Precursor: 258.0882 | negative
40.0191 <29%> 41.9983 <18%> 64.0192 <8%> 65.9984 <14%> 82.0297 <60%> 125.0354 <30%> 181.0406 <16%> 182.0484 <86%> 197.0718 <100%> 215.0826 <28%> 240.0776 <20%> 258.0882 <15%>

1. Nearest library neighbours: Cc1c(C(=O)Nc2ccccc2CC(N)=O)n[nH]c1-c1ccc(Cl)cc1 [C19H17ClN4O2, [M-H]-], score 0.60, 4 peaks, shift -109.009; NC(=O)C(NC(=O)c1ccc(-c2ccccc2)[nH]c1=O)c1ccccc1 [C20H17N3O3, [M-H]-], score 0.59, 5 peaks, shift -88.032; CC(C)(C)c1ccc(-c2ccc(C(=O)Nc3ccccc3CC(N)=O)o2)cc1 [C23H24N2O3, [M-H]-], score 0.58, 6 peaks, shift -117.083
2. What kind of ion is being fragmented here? [M-H]-
3. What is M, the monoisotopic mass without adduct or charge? 259.0957
4. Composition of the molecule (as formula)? C13H13N3O3
5. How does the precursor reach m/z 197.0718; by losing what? CH3NO2
6. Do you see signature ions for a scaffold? 41.9983 = cyanate
7. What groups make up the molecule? ketone, benzene ring, pyrimidine
8. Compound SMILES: CC(=O)c1c(N)n(Cc2ccccc2)c(=O)[nH]c1=O
9. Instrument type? Orbitrap ID-X, MSn scans merged into one pseudo-MS2
10. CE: merged NCE 20/30/40/60
